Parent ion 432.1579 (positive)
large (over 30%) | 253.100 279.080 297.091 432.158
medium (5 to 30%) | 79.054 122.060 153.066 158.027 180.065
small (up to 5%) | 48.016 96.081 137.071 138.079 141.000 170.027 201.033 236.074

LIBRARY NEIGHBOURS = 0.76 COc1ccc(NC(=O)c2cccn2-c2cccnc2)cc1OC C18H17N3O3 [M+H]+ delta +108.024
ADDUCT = [M+H]+
CANDIDATE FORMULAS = C19H22ClF4N5 (+1.5 ppm), C21H25N3O5S (-2.0 ppm), C15H24F3N3O8 (-2.1 ppm); 91 CHNOPSFCl formulas within 5 ppm
FORMULA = C21H25N3O5S
FRAGMENTS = 279.080 C13H15N2O3S+; 253.100 C12H17N2O2S+; 180.065 C9H10NO3+; 122.060 C7H8NO+; 79.054 C6H7+
SMILES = COc1cc(NC(=O)N2CC3CC2CC3NS(=O)(=O)c2ccccc2)cc(OC)c1
INSTRUMENT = Orbitrap ID-X
COLLISION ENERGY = 20% (normalized)
